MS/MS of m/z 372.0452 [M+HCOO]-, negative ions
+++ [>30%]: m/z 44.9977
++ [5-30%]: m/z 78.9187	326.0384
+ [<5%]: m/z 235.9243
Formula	C14H18BrNO3
Neutral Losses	CH2O2 (formic acid from the adduct) to 326.0384
Groups	amide, methoxy, benzene ring, aryl bromide
Smiles	COc1cc(C(=O)NC2CCCC2)cc(OC)c1Br
Instrument	Orbitrap ID-X
Collision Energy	stepped or merged NCE 15/20/60
